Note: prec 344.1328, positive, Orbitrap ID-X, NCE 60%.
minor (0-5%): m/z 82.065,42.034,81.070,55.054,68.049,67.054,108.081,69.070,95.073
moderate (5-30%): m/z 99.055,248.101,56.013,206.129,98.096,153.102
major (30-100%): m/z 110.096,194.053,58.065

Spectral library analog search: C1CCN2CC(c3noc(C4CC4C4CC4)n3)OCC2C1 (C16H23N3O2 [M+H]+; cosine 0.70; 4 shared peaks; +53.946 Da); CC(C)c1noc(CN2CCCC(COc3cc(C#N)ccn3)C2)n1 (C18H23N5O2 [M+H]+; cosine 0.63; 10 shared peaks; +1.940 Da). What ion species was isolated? [M+H]+. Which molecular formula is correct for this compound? C14H16F3N5O2. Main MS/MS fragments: 248.101 C10H13F3N3O+, 206.129 C11H16N3O+, 194.053 C6H7F3N3O+, 153.102 C8H13N2O+, 110.096 C7H12N+, 98.096 C6H12N+, 82.065 C5H8N+, 58.065 C3H8N+. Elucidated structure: FC(F)(F)c1nnc(CN2CCCC(COc3ncccn3)C2)o1.
